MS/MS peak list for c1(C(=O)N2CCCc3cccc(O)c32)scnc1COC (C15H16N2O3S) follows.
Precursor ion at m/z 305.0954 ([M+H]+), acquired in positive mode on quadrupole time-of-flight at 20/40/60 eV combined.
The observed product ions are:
98.006 (195, C4H4NS+), 126.001 (399, C5H4NOS+), 130.066 (176, C9H8N+), 148.076 (245, C9H10NO+), 156.012 (364, C6H6NO2S+), 245.038 (189, C12H9N2O2S+), 273.070 (999, C14H13N2O2S+)
Collision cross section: 162.0
